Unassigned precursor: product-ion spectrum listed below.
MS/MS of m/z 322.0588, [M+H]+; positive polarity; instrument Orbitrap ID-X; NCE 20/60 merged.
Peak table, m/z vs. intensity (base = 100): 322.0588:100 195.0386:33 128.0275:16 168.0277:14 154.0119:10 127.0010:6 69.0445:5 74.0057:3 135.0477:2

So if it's [M+H]+, the molecule itself is 322.0588 - 1.0073 = 321.0515 Da.
Only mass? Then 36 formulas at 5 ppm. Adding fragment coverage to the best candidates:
C12H14ClF2N3OS +0.3 ppm, 100%
C13H12FN5S2 -0.9 ppm, 100%
C10H10F3N5O2S +2.5 ppm, 100%
C15H13ClFN3S +3.9 ppm, 100%
C10H13F2N5OS2 -4.5 ppm, 100%
Coverage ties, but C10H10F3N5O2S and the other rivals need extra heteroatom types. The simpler C13H12FN5S2 is right (-0.9 ppm; RDBE 10).
Main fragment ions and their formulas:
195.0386 C9H8FN2S+, loss of C4H5N3S
154.0119 C7H5FNS+, loss of C6H8N4S
128.0275 C4H6N3S+, loss of C9H7FN2S
Output: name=6-fluoro-2-[4-(1,2,5-thiadiazol-3-yl)piperazin-1-yl]-1,3-benzothiazole; formula=C13H12FN5S2; smiles=C1CN(c2cnsn2)CCN1c1nc2ccc(F)cc2s1
